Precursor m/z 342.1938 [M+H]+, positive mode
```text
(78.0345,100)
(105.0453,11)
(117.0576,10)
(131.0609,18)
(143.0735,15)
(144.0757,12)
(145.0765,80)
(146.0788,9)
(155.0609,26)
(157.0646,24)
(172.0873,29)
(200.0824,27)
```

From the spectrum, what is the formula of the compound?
C18H23N5O2
Assigned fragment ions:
200.0824 C11H10N3O+; 172.0873 C10H10N3+; 155.0609 C10H7N2+; 105.0453 C6H5N2+; 78.0345 C5H4N+
Present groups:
amide; pyridine; piperidine; pyrazole
Structure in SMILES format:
CCc1c(C(=O)N2CCCC(C(=O)NC)C2)cnn1-c1ccccn1
Instrument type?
Bruker timsTOF Pro 2
Energy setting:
60 eV
